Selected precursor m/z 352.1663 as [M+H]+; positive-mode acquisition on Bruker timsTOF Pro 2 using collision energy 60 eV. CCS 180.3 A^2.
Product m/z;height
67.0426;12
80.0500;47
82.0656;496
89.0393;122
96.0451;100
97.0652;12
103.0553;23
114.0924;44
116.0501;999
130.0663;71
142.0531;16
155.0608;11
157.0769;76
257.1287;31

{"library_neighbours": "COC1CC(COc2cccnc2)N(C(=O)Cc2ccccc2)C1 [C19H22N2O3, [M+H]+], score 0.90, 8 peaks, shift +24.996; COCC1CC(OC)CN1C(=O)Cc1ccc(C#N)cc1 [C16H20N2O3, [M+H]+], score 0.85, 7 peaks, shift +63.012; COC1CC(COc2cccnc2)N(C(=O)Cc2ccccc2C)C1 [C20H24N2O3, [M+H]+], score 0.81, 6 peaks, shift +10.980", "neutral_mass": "351.1583", "candidate_formulas": "C20H21N3O3 (+2.1 ppm), C18H26NO4P (-2.6 ppm), C11H26N7O2PS (-4.6 ppm), C16H27ClFNO4 (-6.4 ppm), C15H27F2N3S2 (-6.9 ppm); 51 CHNOPSFCl formulas within 10 ppm", "formula": "C20H21N3O3", "groups": "amide; methoxy; nitrile; benzene ring; pyridine; pyrrolidine", "smiles": "COC1CC(COc2cccnc2)N(C(=O)Cc2ccc(C#N)cc2)C1"}
